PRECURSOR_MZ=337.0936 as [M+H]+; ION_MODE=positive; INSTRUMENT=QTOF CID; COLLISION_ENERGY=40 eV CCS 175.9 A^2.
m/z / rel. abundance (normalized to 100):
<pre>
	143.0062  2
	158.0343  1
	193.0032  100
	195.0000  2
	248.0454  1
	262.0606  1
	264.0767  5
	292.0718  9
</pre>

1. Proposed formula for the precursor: C14H17ClF3N2O2+
2. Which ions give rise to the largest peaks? 292.0718 C13H14ClF3NO+; 264.0767 C12H14ClF3N+; 193.0032 C8H5ClF3+
3. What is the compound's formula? C14H16ClF3N2O2
4. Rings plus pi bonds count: 6
5. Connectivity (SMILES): CC1CN(Cc2cc(Cl)cc(C(F)(F)F)c2)CC(C(N)=O)O1
